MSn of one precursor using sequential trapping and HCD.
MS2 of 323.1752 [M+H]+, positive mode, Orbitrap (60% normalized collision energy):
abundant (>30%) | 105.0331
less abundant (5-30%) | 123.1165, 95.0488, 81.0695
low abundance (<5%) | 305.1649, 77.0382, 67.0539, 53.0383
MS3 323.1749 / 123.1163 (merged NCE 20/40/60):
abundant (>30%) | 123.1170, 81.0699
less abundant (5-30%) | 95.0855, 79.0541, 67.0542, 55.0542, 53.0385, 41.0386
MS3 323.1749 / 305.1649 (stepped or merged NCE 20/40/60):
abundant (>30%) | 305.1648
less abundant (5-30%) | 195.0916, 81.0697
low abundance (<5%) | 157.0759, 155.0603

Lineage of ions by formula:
C20H23N2O2+, minus H2O gives C20H21N2O+
Question: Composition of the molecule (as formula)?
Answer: C20H22N2O2
Question: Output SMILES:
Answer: CC1CN(C(=O)c2ccccc2)C(C)CN1C(=O)c1ccccc1
